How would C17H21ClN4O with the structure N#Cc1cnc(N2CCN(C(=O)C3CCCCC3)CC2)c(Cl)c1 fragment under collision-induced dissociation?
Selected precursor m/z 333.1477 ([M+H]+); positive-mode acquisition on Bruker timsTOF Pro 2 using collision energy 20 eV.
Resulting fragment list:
high (>30%):
83.0858 [C6H11+], 223.0751 [C10H12ClN4+]
mid (5-30%):
111.0811 [C7H11O+], 333.1472 [C17H22ClN4O+]
low (<5%):
180.0332 [C8H7ClN3+]
CCS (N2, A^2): 185.2
